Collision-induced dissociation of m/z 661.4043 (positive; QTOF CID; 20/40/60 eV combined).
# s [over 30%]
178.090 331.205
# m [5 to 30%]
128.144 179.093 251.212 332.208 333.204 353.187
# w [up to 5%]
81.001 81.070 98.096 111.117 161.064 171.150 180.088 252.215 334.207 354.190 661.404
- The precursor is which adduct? [2M+H]+
- what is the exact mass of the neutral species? 330.1977
- Give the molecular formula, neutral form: C16H30N2O3S
- Identify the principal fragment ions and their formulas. 331.205 C16H31N2O3S+, 178.090 C7H16NO2S+, 128.144 C8H18N+
- Name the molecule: 1-(3-methanesulfonylcyclohexyl)-3-[(2-methylcyclohexyl)methyl]urea
- Structure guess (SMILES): CC1CCCCC1CNC(=O)NC1CCCC(S(C)(=O)=O)C1
